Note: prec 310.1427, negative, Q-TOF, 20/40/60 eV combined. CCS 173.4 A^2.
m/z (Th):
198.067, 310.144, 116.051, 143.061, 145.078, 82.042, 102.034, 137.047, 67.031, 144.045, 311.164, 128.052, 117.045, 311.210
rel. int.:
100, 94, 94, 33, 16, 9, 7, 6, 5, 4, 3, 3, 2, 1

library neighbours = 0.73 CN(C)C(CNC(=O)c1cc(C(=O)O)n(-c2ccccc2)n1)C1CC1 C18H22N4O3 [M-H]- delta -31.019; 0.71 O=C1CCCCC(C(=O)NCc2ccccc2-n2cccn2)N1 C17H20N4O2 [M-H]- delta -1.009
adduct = [M-H]-
formula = C15H17N7O
precursor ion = C15H16N7O-
groups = urea, benzene ring, pyrazole
smiles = c1(-n2cccn2)ccccc1CNC(=O)NCc1ncnn1C
name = 3-[(1-methyl-1H-1,2,4-triazol-5-yl)methyl]-1-{[2-(1H-pyrazol-1-yl)phenyl]methyl}urea
